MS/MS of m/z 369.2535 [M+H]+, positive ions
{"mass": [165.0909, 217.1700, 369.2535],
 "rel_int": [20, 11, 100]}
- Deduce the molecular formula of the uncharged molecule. C23H32N2O2
- Fragment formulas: 217.1700 C14H21N2+; 165.0909 C10H13O2+
- What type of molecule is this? Benzene and substituted derivatives / Phenylpropylamines
- Best-matching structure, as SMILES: COc1ccc(CCN2CCN(CCCc3ccccc3)CC2)cc1OC
- Name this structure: Cutamesine
- MS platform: Orbitrap ID-X
- CE: 20% (normalized)
